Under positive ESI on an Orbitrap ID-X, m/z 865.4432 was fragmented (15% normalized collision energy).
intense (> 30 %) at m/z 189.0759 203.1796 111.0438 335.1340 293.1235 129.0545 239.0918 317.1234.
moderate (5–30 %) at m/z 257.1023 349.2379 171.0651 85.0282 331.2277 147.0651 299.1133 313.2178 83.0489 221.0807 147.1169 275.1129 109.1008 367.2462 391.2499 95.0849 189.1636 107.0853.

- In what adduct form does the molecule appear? [M+H]+
- Write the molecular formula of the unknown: C41H68O19
- Which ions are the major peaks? 203.1796 C15H23+; 189.0759 C8H13O5+; 111.0438 C6H7O2+
- Functional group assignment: ester; alcohol
- SMILES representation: C=CC(C)(O)CCC=C(C)CCC=C(C)COC1OC(C)C(OC2OC(C)C(OC3OC(C)C(OC4OC(C)C(OC(C)=O)C(O)C4O)C(O)C3O)C(O)C2O)C(O)C1O
